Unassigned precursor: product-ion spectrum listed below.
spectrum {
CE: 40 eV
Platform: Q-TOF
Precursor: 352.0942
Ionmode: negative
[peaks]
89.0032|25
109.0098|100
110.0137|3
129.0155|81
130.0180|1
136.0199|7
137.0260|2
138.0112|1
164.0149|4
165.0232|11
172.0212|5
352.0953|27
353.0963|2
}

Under [M-H]-, neutral M equals 352.0942 + 1.0073 = 353.1015 Da.
Searched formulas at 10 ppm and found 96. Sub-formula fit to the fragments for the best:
C11H15N9O3S -1.1 ppm, 99%
C16H17F2N3O2S +1.5 ppm, 99%
C15H16FN3O6 -2.4 ppm, 99%
C12H16N7O4P +3.8 ppm, 99%
C13H15F4N3O4 +4.6 ppm, 99%
C16H17F2N3O2S and C11H15N9O3S explain the fragments about equally well. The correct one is C16H17F2N3O2S (+1.5 ppm, RDBE 9).
Interpreting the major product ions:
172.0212 C7H4F2NO2-, loss of C9H12N2S
165.0232 C8H4FNO2-, loss of C8H12FN2S
164.0149 C8H3FNO2-, loss of C8H13FN2S
136.0199 C7H3FNO-, loss of C9H13FN2OS
129.0155 C6H3F2O-, loss of C10H13N3OS
109.0098 C6H2FO-, loss of C10H14FN3OS
89.0032 C6HO-, loss of C10H15F2N3OS
Rough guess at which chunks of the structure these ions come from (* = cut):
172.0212 *NC(=O)c1c(F)ccc(O)c1F
129.0155 *c1c(F)ccc(O)c1F
Structure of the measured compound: 2,6-difluoro-3-hydroxy-N-{2-[2-(pyrrolidin-1-yl)-1,3-thiazol-4-yl]ethyl}benzamide, C16H17F2N3O2S, O=C(NCCc1csc(N2CCCC2)n1)c1c(F)ccc(O)c1F.
